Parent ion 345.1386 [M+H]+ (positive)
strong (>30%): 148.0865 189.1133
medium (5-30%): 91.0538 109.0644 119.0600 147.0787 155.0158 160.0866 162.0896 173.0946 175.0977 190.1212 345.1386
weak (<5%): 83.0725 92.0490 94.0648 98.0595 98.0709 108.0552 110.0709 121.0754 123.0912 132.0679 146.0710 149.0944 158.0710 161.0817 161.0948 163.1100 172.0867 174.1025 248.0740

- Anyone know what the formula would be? C17H20N4O2S
- Formula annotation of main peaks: 190.1212 C10H14N4+, 189.1133 C10H13N4+, 175.0977 C9H11N4+, 173.0946 C10H11N3+, 148.0865 C8H10N3+
- Please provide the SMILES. Cc1cccc(S(=O)(=O)NCCCc2cnc3cc(C)nn3c2)c1
- Which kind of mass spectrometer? Orbitrap ID-X
- CE: NCE 45
